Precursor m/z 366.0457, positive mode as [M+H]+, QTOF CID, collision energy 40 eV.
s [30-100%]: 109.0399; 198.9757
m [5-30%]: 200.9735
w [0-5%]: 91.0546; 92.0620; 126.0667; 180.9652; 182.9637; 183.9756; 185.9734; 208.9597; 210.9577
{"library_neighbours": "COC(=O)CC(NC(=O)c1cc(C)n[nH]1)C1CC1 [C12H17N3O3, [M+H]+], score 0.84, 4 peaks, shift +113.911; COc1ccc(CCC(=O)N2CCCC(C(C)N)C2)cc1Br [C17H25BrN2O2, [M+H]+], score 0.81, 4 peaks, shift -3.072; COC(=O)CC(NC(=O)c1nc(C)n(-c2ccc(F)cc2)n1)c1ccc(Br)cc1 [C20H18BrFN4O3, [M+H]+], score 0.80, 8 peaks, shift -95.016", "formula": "C15H16BrN3O3", "precursor_ion": "C15H17BrN3O3+", "fragments": "208.9597 C9H6BrO+, 198.9757 C8H8BrO+, 126.0667 C5H8N3O+, 109.0399 C5H5N2O+", "smiles": "COC(=O)CC(NC(=O)c1cc(C)n[nH]1)c1cccc(Br)c1", "name": "methyl 3-(3-bromophenyl)-3-[(3-methyl-1H-pyrazol-5-yl)formamido]propanoate"}
